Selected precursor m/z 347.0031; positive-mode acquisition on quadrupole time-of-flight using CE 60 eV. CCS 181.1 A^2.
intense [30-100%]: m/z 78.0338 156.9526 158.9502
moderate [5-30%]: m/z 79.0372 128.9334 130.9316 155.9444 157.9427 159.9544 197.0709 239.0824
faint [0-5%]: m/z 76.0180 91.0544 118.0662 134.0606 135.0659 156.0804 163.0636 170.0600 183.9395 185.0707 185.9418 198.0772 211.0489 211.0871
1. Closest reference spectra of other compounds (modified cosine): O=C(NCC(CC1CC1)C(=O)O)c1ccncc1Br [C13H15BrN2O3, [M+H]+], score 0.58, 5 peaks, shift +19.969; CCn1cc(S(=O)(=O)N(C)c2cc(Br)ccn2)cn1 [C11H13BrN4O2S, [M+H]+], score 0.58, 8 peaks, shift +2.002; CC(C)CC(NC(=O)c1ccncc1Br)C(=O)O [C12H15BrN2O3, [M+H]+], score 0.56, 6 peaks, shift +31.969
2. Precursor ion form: [M+H]+
3. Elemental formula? C15H11BrN2O3
4. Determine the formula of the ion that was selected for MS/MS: C15H12BrN2O3+
5. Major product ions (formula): 197.0709 C12H9N2O+; 156.9526 C5H4BrN+; 78.0338 C5H4N+
6. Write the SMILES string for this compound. O=C1CCc2ccc(OC(=O)c3ccncc3Br)cc2N1
